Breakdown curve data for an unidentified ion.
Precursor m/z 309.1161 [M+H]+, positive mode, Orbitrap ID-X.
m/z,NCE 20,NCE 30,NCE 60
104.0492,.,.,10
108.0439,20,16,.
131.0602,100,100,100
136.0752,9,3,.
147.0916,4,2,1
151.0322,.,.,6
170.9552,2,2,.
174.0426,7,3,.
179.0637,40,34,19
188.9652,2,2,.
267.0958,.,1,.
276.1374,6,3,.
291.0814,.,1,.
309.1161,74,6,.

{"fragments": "179.0637 C9H11N2S+, 131.0602 C8H7N2+", "formula": "C17H16N4S", "smiles": "c1cccc2c1nc(SCc1nc3ccccc3[nH]1)n2CC"}
